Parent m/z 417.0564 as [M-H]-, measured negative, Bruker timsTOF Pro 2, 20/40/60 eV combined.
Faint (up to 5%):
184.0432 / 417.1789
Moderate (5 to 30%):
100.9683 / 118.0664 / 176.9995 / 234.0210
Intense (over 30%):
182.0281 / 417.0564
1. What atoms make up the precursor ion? C17H16F3N2O3S2-
2. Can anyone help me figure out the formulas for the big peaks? 234.0210 C9H7F3NOS-, 182.0281 C8H8NO2S-, 118.0664 C8H8N-, 100.9683 CF3S-
3. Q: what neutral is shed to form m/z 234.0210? C8H9NO2S
4. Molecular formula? C17H17F3N2O3S2
5. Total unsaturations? 9
6. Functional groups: amide, sulfonamide, thioether, benzene ring, trifluoromethyl
7. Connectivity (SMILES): CC(c1ccc(S(N)(=O)=O)cc1)N(C)C(=O)c1ccc(SC(F)(F)F)cc1
